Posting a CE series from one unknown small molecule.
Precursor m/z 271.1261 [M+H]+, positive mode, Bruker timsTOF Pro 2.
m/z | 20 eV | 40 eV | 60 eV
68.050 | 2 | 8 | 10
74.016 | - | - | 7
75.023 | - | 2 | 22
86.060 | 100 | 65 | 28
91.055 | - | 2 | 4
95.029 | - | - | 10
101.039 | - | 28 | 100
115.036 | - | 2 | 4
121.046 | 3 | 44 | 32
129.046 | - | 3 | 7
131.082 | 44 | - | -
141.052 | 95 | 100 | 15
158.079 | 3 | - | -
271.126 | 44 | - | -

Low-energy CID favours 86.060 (C4H8NO+), whereas high-energy CID favours 101.039 (C8H5+).
1. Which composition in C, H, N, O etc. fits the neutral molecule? C13H16F2N2O2
2. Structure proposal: CC(NC(=O)C1CC(O)CN1)c1ccc(F)cc1F
3. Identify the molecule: N-[1-(2,4-difluorophenyl)ethyl]-4-hydroxypyrrolidine-2-carboxamide
